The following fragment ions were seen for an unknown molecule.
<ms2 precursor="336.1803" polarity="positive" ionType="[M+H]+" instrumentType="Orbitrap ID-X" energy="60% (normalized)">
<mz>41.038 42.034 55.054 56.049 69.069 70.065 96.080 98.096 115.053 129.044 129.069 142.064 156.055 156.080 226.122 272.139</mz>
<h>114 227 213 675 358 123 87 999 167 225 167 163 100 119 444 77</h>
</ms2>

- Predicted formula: C19H21N5O
- Proper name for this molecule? 1-(3-CYCLOPROPYL-1,2,4-OXADIAZOL-5-YL)-4-(4-METHYLPIPERIDIN-1-YL)PHTHALAZINE
- Assigned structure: CC1CCN(c2nnc(-c3nc(C4CC4)no3)c3ccccc23)CC1
